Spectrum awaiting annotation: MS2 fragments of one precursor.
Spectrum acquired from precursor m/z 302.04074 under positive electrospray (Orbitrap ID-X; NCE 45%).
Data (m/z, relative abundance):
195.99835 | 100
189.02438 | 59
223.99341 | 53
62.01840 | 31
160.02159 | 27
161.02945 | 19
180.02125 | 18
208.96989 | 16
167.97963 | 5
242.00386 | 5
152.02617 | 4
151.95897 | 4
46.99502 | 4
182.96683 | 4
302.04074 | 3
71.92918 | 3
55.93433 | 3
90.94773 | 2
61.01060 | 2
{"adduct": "[M+H]+", "fragments": "223.99341 C10H7ClNOS+; 208.96989 C9H4ClNOS+; 195.99835 C9H7ClNS+; 189.02438 C10H7NOS+; 180.02125 C9H7ClNO+; 161.02945 C9H7NS+; 160.02159 C9H6NS+; 152.02617 C8H7ClN+", "formula": "C16H12ClNOS", "groups": "benzene ring; pyridine; aryl chloride", "smiles": "Cn1c(=O)c(Sc2ccccc2)c(Cl)c2ccccc21"}
